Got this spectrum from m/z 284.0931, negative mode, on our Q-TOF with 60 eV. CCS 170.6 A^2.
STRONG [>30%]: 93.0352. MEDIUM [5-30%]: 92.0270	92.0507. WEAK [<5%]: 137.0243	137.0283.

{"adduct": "[M-H]-", "formula": "C16H15NO4", "smiles": "CC(OC(=O)c1cccc(O)c1)C(=O)Nc1ccccc1"}
